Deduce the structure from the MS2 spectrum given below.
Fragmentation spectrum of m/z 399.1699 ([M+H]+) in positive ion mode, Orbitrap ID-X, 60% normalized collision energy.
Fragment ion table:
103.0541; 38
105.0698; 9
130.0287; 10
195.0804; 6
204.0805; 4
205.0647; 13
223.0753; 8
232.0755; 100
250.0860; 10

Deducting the [M+H]+ adduct from the precursor gives 399.1699 - 1.0073 = 398.1626 Da.
Within 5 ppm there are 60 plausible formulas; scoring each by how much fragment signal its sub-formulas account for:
C25H22N2O3 -1.1 ppm, 100%
C20H23ClN6O +1.1 ppm, 100%
C19H23N6O2P +1.5 ppm, 100%
C18H19FN8O2 +2.8 ppm, 100%
Fragment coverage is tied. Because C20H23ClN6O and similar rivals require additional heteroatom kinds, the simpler C25H22N2O3 is chosen (-1.1 ppm; RDBE 16).
Going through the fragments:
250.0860 C16H12NO2+, loss of C9H11NO
232.0755 C16H10NO+, loss of C9H13NO2
205.0647 C15H9O+, loss of C10H14N2O2
204.0805 C15H10N+, loss of C10H13NO3
130.0287 C8H4NO+, loss of C17H19NO2
105.0698 C8H9+, loss of C17H14N2O3
103.0541 C8H7+, loss of C17H16N2O3
Here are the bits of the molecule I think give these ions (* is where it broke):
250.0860 *C(Cc1ccccc1)N1C(=O)c2ccccc2C1=O
105.0698 *CCc1ccccc1
103.0541 *CCc1ccccc1
Note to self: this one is O=C(NCCc1ccccc1)C(Cc1ccccc1)N1C(=O)c2ccccc2C1=O, C25H22N2O3.
